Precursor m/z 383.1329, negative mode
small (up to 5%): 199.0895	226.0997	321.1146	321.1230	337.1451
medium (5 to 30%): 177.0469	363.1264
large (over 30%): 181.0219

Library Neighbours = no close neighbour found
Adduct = [M-H]-
Candidate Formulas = C16H30Cl2N2O2S (-0.9 ppm), C20H18F2N4O2 (+1.0 ppm), C17H22F2N4O2S (-7.7 ppm), C11H22ClFN8O4 (-9.1 ppm); 122 CHNOPSFCl formulas within 10 ppm
Formula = C20H18F2N4O2
Precursor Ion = C20H17F2N4O2-
Neutral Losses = FH (hydrogen fluoride) to 363.1264
Smiles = c1(-c2ccc(F)cc2F)nc(CN2CCc3c(cccc3NC(C)=O)C2)no1
Instrument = Bruker timsTOF Pro 2
Collision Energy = 20 eV
Ccs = 194.2
